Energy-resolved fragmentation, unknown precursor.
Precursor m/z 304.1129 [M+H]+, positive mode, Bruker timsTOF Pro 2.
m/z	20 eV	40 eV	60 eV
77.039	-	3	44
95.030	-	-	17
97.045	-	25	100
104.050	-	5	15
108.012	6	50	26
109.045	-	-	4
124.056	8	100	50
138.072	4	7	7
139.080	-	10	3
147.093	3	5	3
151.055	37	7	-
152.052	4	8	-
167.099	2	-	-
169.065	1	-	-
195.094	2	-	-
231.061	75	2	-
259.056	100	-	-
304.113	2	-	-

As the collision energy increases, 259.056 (C10H12FN2O3S+) gives way to 97.045 (C6H6F+) as the dominant ion.
{"fragments": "259.056 C10H12FN2O3S+; 231.061 C9H12FN2O2S+; 124.056 C7H7FN+; 108.012 C2H6NO2S+; 97.045 C6H6F+; 95.030 C6H4F+; 77.039 C6H5+", "formula": "C12H18FN3O3S", "smiles": "Cc1ccc(F)c(NC(=O)CN(C)S(=O)(=O)N(C)C)c1", "name": "2-[(dimethylsulfamoyl)(methyl)amino]-N-(2-fluoro-5-methylphenyl)acetamide"}
